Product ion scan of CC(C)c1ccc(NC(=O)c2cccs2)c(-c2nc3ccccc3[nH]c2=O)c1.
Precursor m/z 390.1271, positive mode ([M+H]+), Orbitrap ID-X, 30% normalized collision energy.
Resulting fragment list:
mz,intensity,formula
110.9897,999,C5H3OS+
262.1340,138,C17H16N3+
306.1241,59,C18H16N3O2+
372.1166,62,C22H18N3OS+
390.1276,21,C22H20N3O2S+
